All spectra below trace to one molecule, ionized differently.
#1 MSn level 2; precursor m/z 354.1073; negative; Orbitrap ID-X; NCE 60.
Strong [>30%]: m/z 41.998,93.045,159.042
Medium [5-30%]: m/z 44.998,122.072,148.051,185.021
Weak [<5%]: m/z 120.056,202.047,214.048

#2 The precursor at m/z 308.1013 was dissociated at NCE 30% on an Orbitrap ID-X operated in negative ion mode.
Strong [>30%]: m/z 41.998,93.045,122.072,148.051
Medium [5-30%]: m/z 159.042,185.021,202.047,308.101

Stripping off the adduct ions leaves 309.1091 from 354.1073 as [M+HCOO]-; 309.1086 from 308.1013 as [M-H]-.
{"formula": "C15H14F3N3O", "fragments": "from the [M+HCOO]- precursor, 93.045 C5H5N2-, 41.998 CNO-", "smiles": "C(C(=O)N1CCc2nc[nH]c2C1)c1cccc(C(F)(F)F)c1", "name": "1-{1H,4H,5H,6H,7H-IMIDAZO[4,5-C]PYRIDIN-5-YL}-2-[3-(TRIFLUOROMETHYL)PHENYL]ETHAN-1-ONE"}
